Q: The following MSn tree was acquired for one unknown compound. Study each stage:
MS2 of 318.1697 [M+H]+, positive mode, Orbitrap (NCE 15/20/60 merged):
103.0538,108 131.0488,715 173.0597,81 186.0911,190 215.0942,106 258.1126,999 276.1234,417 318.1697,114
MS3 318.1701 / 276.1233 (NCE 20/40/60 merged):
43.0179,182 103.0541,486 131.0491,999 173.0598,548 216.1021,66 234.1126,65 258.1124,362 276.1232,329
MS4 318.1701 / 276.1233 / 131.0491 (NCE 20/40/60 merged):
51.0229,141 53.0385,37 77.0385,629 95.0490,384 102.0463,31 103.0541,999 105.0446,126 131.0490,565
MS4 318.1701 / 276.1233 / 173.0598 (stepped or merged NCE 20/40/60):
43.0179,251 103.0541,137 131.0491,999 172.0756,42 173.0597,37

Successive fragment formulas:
C18H24NO4+, minus C3H6 gives C15H18NO4+, minus C6H11NO3 gives C9H7O+
C18H24NO4+, minus C3H6 gives C15H18NO4+, minus C4H9NO2 gives C11H9O2+
FORMULA	C18H23NO4
SMILES	CC(=O)C1=C(O)C(=O)N(CCCOC(C)C)C1c1ccccc1
